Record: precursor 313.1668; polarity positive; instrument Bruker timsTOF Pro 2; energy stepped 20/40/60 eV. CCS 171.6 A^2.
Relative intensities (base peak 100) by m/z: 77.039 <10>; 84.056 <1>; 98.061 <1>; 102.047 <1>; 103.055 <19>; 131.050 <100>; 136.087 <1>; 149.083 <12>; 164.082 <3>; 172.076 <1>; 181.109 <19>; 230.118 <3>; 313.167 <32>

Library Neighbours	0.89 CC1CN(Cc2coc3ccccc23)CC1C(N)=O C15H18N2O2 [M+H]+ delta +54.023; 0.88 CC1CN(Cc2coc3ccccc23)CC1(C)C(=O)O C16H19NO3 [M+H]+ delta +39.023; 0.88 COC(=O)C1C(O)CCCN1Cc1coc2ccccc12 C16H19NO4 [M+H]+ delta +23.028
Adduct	[M+H]+
Formula	C17H20N4O2
Fragments	181.109 C8H13N4O+, 131.050 C9H7O+, 103.055 C8H7+
Diagnostic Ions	77.039 = phenyl
Smiles	c12ccccc1occ2CN1CC(OC)CC1c1nc(C)n[nH]1
